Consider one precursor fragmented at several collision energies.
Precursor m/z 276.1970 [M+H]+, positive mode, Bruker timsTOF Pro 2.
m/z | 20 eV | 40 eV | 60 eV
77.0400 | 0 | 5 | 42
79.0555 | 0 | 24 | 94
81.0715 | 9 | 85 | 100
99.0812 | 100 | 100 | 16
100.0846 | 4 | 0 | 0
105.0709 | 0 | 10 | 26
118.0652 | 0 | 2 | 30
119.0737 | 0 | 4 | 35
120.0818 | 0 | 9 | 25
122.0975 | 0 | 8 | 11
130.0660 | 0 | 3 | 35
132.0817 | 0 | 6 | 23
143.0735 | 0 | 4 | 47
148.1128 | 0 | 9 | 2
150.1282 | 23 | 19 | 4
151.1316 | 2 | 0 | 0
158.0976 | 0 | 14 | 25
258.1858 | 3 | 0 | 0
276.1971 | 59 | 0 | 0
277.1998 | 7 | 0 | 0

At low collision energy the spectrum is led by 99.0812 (C6H11O+); at high energy, 81.0715 (C6H9+) takes over.
- Fragment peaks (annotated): 158.0976 C11H12N+, 150.1282 C10H16N+, 143.0735 C10H9N+, 132.0817 C9H10N+, 130.0660 C9H8N+, 122.0975 C8H12N+, 120.0818 C8H10N+, 119.0737 C8H9N+
- What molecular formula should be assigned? C17H25NO2
- Resolved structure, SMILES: CCc1cccc(CC)c1NC(=O)C1CC(C)CCO1
